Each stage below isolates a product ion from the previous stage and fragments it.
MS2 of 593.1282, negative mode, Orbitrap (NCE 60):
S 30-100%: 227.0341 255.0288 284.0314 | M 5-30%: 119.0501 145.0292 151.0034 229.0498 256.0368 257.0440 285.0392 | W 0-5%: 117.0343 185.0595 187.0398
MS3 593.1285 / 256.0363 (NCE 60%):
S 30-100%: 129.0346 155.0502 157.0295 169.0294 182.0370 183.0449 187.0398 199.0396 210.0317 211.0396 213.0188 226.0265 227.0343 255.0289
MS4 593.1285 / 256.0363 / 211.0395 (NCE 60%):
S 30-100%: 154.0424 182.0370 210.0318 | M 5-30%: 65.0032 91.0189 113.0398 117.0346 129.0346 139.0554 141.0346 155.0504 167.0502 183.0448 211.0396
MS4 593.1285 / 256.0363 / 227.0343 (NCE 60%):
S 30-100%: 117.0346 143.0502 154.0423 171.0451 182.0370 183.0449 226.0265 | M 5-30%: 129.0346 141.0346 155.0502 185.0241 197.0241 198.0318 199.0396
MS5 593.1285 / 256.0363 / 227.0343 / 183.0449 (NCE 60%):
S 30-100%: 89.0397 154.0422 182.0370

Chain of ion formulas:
C30H25O13-, minus C16H17O8 gives C14H8O5-, minus CHO2 gives C13H7O3-
C30H25O13-, minus C16H17O8 gives C14H8O5-, minus CHO gives C13H7O4-, minus CO2 gives C12H7O2-
Q: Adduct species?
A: [M-H]-
Q: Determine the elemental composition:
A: C30H26O13
Q: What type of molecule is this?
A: Flavonoids / Flavonoid glycosides
Q: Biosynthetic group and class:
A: Shikimates and Phenylpropanoids > Flavonoids
Q: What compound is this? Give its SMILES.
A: O=C(C=Cc1ccc(O)cc1)OCC1OC(Oc2c(-c3ccc(O)cc3)oc3cc(O)cc(O)c3c2=O)C(O)C(O)C1O
Q: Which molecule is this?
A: Tiliroside
Q: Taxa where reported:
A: Quercus ilex, Phlomoides spectabilis, Pteridium aquilinum, among others
